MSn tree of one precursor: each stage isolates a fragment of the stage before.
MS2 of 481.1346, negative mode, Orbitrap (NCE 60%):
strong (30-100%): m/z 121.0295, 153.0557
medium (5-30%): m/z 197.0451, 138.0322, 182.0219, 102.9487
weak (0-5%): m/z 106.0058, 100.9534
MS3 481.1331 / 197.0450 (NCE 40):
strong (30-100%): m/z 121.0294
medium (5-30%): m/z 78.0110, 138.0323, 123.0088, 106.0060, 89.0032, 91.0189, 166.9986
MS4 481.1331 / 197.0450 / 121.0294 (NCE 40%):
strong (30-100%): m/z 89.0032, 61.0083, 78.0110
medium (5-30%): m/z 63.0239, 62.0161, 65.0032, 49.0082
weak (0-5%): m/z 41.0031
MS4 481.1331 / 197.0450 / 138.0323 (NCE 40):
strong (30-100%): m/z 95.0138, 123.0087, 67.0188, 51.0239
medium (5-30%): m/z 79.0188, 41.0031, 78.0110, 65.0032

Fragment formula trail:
C22H25O12-, minus C13H16O7 gives C9H9O5-, minus C2H4O3 gives C7H5O2-
C22H25O12-, minus C13H16O7 gives C9H9O5-, minus C2H3O2 gives C7H6O3-
adduct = [M-H]-
formula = C22H26O12
class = Phenylpropanoids and polyketides > Tannins > Hydrolyzable tannins
smiles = COc1cc(C(=O)OCc2ccc(OC3OC(CO)C(O)C(O)C3O)c(O)c2)cc(OC)c1O
